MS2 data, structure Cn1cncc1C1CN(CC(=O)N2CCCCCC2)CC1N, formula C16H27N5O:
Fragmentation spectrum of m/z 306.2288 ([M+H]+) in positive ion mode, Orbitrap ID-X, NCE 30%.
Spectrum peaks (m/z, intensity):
71.060 : 3 = C3H7N2+
83.060 : 4 = C4H7N2+
100.112 : 13 = C6H14N+
109.076 : 72 = C6H9N2+
121.076 : 18 = C7H9N2+
133.076 : 3 = C8H9N2+
150.103 : 100 = C8H12N3+
162.103 : 27 = C9H12N3+
176.093 : 3 = C8H10N5+
181.134 : 15 = C10H17N2O+
198.160 : 35 = C10H20N3O+
207.080 : 7
207.149 : 7 = C12H19N2O+
244.119 : 2
289.202 : 6 = C16H25N4O+
306.229 : 35 = C16H28N5O+
